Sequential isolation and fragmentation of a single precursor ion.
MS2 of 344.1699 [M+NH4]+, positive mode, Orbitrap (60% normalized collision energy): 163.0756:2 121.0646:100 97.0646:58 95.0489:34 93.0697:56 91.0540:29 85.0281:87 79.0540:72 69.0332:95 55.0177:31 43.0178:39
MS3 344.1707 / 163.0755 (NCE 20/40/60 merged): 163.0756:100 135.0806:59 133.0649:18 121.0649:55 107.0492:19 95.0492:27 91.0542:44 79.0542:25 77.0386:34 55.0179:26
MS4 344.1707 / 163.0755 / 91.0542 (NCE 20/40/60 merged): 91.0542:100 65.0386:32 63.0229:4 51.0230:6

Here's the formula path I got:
C16H26NO7+, minus C6H15NO5 gives C10H11O2+
{"formula": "C16H22O7", "smiles": "C(=CC)C(=O)OC1C=CC(O)C(OC(C)=O)CCC(=O)OC1C"}
